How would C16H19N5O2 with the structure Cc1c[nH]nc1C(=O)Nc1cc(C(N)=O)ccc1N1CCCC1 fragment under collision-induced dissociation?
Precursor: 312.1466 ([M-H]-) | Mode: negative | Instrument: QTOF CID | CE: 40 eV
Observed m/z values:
+++ [over 30%]	81.046 [C4H5N2-], 241.074 [C12H9N4O2-]
++ [5 to 30%]	160.050 [C8H6N3O-], 198.053, 198.068 [C11H8N3O-], 226.047, 230.094 [C12H12N3O2-]
+ [up to 5%]	183.043, 214.066, 242.130, 266.107 [C14H12N5O-], 312.144 [C16H18N5O2-]
Ion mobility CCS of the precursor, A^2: 179.7
